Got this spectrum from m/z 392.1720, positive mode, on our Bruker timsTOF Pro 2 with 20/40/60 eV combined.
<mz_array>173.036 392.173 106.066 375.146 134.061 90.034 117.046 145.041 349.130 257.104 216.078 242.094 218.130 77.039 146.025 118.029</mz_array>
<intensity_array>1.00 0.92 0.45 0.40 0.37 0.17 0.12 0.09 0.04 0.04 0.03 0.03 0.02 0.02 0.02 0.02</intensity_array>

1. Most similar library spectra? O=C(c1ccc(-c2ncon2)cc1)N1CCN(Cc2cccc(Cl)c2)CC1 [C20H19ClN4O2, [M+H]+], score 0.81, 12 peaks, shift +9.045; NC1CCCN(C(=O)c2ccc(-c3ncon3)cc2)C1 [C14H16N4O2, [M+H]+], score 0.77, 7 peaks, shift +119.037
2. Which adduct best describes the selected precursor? [M+H]+
3. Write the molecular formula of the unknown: C21H21N5O3
4. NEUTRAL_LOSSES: H3N (ammonia) to 375.146
5. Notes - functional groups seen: amide; tertiary amine; benzene ring; piperazine
6. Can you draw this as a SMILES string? N1(C(=O)c2ccc(-c3ncon3)cc2)CCN(Cc2ccc(C(N)=O)cc2)CC1
